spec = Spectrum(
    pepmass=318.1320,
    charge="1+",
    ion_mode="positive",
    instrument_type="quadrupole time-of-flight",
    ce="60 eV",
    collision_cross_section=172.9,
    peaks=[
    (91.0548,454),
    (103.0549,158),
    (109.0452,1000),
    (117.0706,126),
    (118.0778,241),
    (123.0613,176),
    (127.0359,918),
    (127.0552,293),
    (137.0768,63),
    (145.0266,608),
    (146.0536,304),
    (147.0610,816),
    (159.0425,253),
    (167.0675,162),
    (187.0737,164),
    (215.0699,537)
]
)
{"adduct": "[M+H]+", "neutral_mass": "317.1239", "precursor_ion": "C15H19F3NO3+", "fragments": "215.0699 C13H11O3+; 187.0737 C10H10F3+; 118.0778 C9H10+", "formula": "C15H18F3NO3", "rdbe": "6", "groups": "carboxylic acid, amide, benzene ring, trifluoromethyl", "smiles": "CN(CCC(=O)O)C(=O)c1ccc(C(C)(C)C(F)(F)F)cc1", "name": "3-{N-methyl-1-[4-(1,1,1-trifluoro-2-methylpropan-2-yl)phenyl]formamido}propanoic acid"}
